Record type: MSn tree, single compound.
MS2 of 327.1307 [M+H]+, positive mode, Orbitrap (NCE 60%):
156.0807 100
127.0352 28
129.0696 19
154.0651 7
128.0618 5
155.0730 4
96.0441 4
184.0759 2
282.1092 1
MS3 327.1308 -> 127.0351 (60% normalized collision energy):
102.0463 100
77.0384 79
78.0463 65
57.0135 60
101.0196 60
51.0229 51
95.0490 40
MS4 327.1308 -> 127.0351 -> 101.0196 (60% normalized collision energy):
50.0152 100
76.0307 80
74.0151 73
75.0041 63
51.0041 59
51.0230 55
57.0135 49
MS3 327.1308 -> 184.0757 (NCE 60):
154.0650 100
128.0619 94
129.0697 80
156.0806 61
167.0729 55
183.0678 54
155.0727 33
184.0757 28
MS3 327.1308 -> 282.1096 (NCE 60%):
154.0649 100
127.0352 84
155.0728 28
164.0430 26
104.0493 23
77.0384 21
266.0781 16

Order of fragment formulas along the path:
C19H17F2N2O+ -(C12H12N2O)-> C7H5F2+ -(C2H2)-> C5H3F2+
C19H17F2N2O+ -(C7H7F2N)-> C12H10NO+
C19H17F2N2O+ -(CH3NO)-> C18H14F2N+
Empirical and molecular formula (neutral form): C19H16F2N2O
Proposed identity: N-[(2,5-DIFLUOROPHENYL)METHYL]-2-(1-PHENYL-1H-PYRROL-2-YL)ACETAMIDE
Please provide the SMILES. O=C(Cc1cccn1-c1ccccc1)NCc1cc(F)ccc1F
